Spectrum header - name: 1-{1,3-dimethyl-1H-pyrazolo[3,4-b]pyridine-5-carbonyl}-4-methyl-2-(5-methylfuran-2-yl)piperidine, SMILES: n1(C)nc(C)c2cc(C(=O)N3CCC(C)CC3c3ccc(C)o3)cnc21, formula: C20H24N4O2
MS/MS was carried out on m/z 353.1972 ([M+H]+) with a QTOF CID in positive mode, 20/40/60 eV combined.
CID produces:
- large (30-100%): 174.068 [C9H8N3O+]
- medium (5-30%): 146.072 [C8H8N3+] 163.113 [C11H15O+] 176.083 [C9H10N3O+] 178.124 [C11H16NO+] 256.109 271.156 [C15H19N4O+] 353.198 [C20H25N4O2+]
- small (0-5%): 107.052 119.061 148.087 [C8H10N3+]
Ion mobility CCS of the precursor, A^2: 190.9
